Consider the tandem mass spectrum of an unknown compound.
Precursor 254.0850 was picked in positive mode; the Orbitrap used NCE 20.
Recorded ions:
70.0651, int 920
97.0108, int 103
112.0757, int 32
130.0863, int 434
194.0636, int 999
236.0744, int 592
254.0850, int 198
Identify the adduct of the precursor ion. [M+H]+. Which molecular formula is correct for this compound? C12H15NO3S. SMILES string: O=C(O)CC1CCCN1C(=O)Cc1ccsc1.
